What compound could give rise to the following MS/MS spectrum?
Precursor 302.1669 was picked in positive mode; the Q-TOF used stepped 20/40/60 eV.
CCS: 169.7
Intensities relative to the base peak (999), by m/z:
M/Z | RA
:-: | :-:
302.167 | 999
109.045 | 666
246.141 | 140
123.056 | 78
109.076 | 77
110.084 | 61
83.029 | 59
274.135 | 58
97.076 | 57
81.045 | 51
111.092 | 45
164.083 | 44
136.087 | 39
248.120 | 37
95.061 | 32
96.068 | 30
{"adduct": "[M+H]+", "neutral_mass": "301.1590", "neutral_losses": "C2H4 (ethylene) to 274.135", "diagnostic_ions": "109.045 = fluorobenzyl", "formula": "C17H20FN3O", "groups": "amide; benzene ring; pyrazole; aryl fluoride", "name": "N-cyclobutyl-N-[(2-fluorophenyl)methyl]-1,3-dimethyl-1H-pyrazole-5-carboxamide", "smiles": "Cc1cc(C(=O)N(Cc2ccccc2F)C2CCC2)n(C)n1"}
